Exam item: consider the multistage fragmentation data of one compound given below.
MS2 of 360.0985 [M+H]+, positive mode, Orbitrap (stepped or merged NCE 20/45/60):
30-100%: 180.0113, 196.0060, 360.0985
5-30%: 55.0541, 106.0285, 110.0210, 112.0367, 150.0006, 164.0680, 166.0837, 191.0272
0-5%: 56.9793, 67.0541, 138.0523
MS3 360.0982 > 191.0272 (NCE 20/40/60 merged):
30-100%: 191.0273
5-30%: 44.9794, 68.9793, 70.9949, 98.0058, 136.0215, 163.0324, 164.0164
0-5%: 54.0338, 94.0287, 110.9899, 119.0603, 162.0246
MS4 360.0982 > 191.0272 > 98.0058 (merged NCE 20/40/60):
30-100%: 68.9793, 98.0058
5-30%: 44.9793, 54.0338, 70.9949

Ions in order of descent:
C15H17F3N3O2S+ -(C6H10F3NO)-> C9H7N2OS+
FORMULA: C15H16F3N3O2S
SMILES: O=C(NCC1CCN(CC(F)(F)F)C1)c1csc(-c2ccoc2)n1
